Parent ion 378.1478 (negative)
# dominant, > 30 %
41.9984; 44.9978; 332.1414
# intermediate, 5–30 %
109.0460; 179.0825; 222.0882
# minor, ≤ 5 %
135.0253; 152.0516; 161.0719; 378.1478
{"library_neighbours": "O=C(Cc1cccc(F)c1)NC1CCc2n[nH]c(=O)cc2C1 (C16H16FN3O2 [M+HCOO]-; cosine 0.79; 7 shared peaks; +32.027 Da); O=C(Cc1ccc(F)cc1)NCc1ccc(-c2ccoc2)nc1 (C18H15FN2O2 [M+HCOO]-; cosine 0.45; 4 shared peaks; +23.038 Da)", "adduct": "[M+HCOO]-", "candidate_formulas": "C10H26ClFN5O2P (-0.2 ppm), C12H23F4N3OS (-0.6 ppm), C17H20FN3O3 (+2.2 ppm), C13H19N9S (+3.6 ppm); 24 CHNOPSFCl formulas within 5 ppm", "formula": "C17H20FN3O3", "fragments": "332.1414 C17H19FN3O3-, 222.0882 C10H12N3O3-, 179.0825 C9H11N2O2-, 109.0460 C7H6F-, 41.9984 CNO-", "neutral_losses": "CH2O2 (formic acid from the adduct) to 332.1414", "groups": "amide, alcohol, benzene ring, aryl fluoride", "smiles": "Cc1noc(C2CC(O)C(CNC(=O)Cc3ccc(F)cc3)C2)n1", "instrument": "Orbitrap ID-X, MSn scans merged into one pseudo-MS2", "collision_energy": "stepped or merged NCE 15/20/40/60"}
